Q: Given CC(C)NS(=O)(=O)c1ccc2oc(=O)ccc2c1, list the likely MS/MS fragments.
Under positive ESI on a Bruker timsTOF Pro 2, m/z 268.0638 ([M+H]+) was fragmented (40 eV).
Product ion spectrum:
medium [5-30%] | 147.0446 [C9H7O2+],161.0239,162.0303,163.0382,173.0325
tall [30-100%] | 89.0399,91.0552,117.0348 [C8H5O+],118.0422 [C8H6O+],145.0282 [C9H5O2+],146.0366 [C9H6O2+],226.0194
Collision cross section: 162.0
